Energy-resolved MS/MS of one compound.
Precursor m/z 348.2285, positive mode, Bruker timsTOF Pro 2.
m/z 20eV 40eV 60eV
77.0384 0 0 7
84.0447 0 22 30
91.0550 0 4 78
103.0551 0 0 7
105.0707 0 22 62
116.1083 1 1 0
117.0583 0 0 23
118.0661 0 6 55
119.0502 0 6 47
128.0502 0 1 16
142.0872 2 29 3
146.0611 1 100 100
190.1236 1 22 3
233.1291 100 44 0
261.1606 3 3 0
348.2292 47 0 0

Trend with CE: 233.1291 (C13H17N2O2+) dominant early, 146.0611 (C9H8NO+) dominant late.
- What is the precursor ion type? [M+H]+
- Which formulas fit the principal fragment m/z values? 233.1291 C13H17N2O2+; 190.1236 C12H16NO+; 146.0611 C9H8NO+; 142.0872 C7H12NO2+; 128.0502 C9H6N+; 119.0502 C8H7O+; 118.0661 C8H8N+; 117.0583 C8H7N+
- Formula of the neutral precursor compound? C19H29N3O3
- Resolved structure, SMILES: CC1CN(C(=O)NCc2ccccc2CN2CCOCC2)CC(C)O1
